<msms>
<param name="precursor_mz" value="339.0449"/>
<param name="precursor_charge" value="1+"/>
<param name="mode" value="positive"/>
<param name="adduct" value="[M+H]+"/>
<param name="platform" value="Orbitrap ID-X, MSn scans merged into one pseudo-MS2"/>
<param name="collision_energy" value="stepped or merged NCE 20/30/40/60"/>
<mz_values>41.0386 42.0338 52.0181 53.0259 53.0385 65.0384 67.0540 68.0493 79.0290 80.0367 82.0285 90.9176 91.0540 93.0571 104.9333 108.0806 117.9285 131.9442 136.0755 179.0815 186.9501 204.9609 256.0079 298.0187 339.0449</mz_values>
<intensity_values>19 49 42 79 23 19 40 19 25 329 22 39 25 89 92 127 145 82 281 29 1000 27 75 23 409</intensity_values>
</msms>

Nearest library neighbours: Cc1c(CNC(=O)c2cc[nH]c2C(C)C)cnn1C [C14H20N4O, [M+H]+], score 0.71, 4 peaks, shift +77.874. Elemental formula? C13H15BrN4O2. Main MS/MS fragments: 186.9501 C5H4BrN2O+; 136.0755 C8H10NO+; 80.0367 C4H4N2+. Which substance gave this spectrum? 5-[1-(4-BROMO-1-METHYL-1H-PYRAZOLE-5-CARBONYL)PYRROLIDIN-2-YL]-3-METHYL-1,2-OXAZOLE. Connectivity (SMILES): Cc1cc(C2CCCN2C(=O)c2c(Br)cnn2C)on1.
